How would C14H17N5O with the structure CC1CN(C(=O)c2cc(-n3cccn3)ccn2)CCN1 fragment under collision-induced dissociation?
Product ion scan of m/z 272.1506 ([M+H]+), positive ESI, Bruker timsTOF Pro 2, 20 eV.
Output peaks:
#ProductMz	I	Annotation
215.093	1.00	C11H11N4O+
272.151	0.58	C14H18N5O+
229.109	0.34	C12H13N4O+
254.140	0.23	C14H16N5+
144.056	0.07	C8H6N3+
172.051	0.05	C9H6N3O+
171.067	0.05	C9H7N4+
211.097	0.03	C12H11N4+
